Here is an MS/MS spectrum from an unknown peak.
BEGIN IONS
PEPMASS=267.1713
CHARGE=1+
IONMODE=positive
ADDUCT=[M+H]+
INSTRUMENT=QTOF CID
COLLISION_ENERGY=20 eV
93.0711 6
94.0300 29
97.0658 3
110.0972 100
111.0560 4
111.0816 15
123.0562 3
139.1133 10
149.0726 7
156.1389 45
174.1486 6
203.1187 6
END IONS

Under [M+H]+, neutral M equals 267.1713 - 1.0073 = 266.1640 Da.
Q: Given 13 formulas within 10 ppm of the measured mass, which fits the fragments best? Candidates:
C7H22N8OS +1.1 ppm, 75%
C14H22N2O3 +3.7 ppm, 97%
C7H19FN8O2 +9.5 ppm, 90%
C9H20F2N6O -9.9 ppm, 82%
The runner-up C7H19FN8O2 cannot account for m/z 139.1133, which C14H22N2O3 explains as C9H15O+.
C14H22N2O3 was retained as the molecular formula: +3.7 ppm, RDBE 5, best fragment agreement.
Peak-by-peak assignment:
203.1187 C12H15N2O+, loss of C2H8O2
156.1389 C9H18NO+, loss of C5H5NO2
149.0726 C8H9N2O+, loss of C6H14O2
139.1133 C9H15O+, loss of C5H8N2O2
111.0816 C7H11O+, loss of C7H12N2O2
110.0972 C7H12N+, loss of C7H11NO3
94.0300 C5H4NO+, loss of C9H19NO2
Candidate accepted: CC1(C)C(OCC)CC1(O)CNC(=O)c1ccc[nH]1, C14H22N2O3.
